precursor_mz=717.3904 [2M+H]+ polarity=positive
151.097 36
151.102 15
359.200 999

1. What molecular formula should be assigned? C18H23FN6O
2. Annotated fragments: 151.097 C7H11N4+
3. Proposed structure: c1cc(N2CCN(C(=O)C3Cn4c(C)nnc4CN3C)CC2)ccc1F
4. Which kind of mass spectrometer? Bruker timsTOF Pro 2
5. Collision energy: 40 eV
6. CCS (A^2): 284.9
